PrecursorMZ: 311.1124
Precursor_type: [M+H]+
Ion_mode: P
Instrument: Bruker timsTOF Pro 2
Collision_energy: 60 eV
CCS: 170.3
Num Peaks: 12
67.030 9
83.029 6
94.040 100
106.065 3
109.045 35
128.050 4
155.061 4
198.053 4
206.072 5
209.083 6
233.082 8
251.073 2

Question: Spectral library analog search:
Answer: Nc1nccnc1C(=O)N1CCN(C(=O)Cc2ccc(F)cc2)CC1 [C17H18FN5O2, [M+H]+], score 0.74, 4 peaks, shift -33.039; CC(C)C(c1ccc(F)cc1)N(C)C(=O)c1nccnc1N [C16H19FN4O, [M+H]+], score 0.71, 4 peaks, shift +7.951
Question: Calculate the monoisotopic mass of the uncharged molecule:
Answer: 310.1041
Question: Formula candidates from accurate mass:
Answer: C11H14F4N4O2 (-0.5 ppm), C12H18F3N2O2P (-2.2 ppm), C14H13F3N4O (+3.2 ppm), C8H16ClFN8O2 (-5.7 ppm); 46 CHNOPSFCl formulas within 10 ppm
Question: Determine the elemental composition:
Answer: C14H13F3N4O
Question: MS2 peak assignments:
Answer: 206.072 C13H8N3+; 198.053 C10H7F3N+; 128.050 C9H6N+; 94.040 C4H4N3+
Question: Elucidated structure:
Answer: Nc1nccnc1C(=O)Nc1ccccc1CCC(F)(F)F
